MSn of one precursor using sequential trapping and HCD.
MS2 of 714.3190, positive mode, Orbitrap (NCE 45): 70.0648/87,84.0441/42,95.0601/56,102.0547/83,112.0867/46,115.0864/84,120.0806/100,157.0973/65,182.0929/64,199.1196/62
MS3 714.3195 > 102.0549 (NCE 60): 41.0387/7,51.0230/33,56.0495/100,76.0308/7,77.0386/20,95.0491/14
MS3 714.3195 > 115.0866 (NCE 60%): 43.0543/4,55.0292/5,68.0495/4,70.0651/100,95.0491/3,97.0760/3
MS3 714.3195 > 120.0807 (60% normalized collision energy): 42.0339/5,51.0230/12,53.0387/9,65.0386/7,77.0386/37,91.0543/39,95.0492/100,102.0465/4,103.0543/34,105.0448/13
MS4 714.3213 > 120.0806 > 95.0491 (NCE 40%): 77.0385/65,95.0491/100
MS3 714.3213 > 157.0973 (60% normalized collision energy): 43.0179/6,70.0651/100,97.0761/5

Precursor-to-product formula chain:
C32H44N9O10+ -(C28H36N8O8)-> C4H8NO2+
C32H44N9O10+ -(C27H33N7O9)-> C5H11N2O+
C32H44N9O10+ -(C24H34N8O10)-> C8H10N+
C32H44N9O10+ -(C25H31N7O8)-> C7H13N2O2+
Which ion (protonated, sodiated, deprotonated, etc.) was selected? [M+H]+. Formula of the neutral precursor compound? C32H43N9O10. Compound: RETF. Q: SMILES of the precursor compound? CC(=O)NC(CCCN=C(N)N)C(=O)NC(CCC(=O)O)C(=O)NC(C(=O)NC(Cc1ccccc1)C(=O)Nc1ccc([N+](=O)[O-])cc1)C(C)O.
